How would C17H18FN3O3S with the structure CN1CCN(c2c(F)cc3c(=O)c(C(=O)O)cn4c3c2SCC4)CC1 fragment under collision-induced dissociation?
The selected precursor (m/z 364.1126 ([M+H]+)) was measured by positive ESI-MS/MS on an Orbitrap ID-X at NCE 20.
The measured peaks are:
strong (>30%): 320.1224 [C16H19FN3OS+] 364.1119 [C17H19FN3O3S+]
medium (5-30%): 263.0642
